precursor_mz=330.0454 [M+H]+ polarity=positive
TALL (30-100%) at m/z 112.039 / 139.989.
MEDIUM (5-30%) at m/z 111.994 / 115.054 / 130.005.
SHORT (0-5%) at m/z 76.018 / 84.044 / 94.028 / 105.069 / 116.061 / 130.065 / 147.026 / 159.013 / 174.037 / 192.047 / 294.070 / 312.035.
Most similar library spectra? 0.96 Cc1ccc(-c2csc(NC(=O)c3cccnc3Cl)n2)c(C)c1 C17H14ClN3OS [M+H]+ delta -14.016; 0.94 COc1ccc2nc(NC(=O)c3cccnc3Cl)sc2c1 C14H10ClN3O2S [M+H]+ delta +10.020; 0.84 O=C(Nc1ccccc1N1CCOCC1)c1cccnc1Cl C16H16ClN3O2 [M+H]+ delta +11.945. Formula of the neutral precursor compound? C16H12ClN3OS. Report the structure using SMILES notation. Cc1sc(NC(=O)c2cccnc2Cl)nc1-c1ccccc1. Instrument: Orbitrap ID-X. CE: NCE 60.
